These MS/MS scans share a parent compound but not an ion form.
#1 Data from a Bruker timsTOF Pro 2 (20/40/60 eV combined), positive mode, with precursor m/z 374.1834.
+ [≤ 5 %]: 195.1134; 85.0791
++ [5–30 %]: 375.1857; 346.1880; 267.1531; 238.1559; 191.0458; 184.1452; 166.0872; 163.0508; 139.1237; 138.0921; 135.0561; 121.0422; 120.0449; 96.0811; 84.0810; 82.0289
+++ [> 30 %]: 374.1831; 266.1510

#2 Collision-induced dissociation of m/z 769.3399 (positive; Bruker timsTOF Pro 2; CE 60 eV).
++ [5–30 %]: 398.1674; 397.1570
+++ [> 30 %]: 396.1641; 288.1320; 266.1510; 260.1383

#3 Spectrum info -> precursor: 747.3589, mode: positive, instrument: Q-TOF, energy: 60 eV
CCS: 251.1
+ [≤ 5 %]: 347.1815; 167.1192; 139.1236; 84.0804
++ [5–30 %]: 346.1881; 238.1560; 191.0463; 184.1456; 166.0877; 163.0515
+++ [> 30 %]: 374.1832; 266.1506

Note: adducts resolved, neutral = 373.1761 from 374.1834 as [M+H]+; 373.1753 from 769.3399 as [2M+Na]+; 373.1758 from 747.3589 as [2M+H]+.
Chemical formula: C18H23N5O4
Which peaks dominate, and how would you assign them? from the [2M+Na]+ precursor, 396.1641 C18H23N5NaO4+
Best-matching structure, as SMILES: O=C(CCc1nc(-c2ccco2)no1)N1CCCC(N2CCNCC2=O)C1
